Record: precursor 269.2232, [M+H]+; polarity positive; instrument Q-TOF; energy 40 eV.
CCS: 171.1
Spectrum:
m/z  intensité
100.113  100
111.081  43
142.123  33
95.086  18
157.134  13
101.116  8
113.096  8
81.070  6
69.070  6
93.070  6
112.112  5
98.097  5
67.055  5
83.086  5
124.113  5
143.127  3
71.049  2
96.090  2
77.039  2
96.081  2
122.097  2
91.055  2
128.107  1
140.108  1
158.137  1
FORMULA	C15H28N2O2
SMILES	CC1CCN(C(=O)CNC(C)C2CCOCC2)CC1
